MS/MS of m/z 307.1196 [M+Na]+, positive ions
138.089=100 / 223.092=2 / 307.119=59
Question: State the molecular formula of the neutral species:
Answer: C12H20N4O2S
Question: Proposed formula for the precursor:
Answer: C12H20N4NaO2S+
Question: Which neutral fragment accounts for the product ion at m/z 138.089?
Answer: C6H7N3OS
Question: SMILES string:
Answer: C(C1CC(O)C1)N(C)C(=O)Nc1nc(C(C)C)ns1
Question: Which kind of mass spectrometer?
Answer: Bruker timsTOF Pro 2
Question: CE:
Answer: 20 eV
Question: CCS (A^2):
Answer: 171.5
